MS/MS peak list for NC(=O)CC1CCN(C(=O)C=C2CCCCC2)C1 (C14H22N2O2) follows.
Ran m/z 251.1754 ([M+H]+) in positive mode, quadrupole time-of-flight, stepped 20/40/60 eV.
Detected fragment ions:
Ion m/z	Abund	assignment
77.0394	4	C6H5+
79.0549	5	C6H7+
81.0342	4	C5H5O+
95.0863	21	C7H11+
112.0763	26	C6H10NO+
123.0811	100	C8H11O+
129.1030	91	C6H13N2O+
251.1764	20	C14H23N2O2+
